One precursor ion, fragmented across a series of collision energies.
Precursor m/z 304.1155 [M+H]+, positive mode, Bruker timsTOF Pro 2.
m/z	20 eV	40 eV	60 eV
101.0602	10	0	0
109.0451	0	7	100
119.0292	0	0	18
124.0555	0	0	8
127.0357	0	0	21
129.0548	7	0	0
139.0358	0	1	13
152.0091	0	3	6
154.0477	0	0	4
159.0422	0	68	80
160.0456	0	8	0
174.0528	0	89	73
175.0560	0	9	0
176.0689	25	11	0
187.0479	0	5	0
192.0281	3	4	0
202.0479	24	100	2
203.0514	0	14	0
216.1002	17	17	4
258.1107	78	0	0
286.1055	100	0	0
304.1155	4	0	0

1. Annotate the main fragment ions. 286.1055 C14H15F3NO2+, 258.1107 C13H15F3NO+, 216.1002 C11H13F3N+, 202.0479 C9H7F3NO+, 176.0689 C8H9F3N+, 174.0528 C8H7F3N+, 159.0422 C8H6F3+, 139.0358 C8H5F2+
2. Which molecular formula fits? C14H16F3NO3
3. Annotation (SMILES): c1c(C(F)(F)F)ccc(C)c1NC(=O)CC(C)(C)C(=O)O
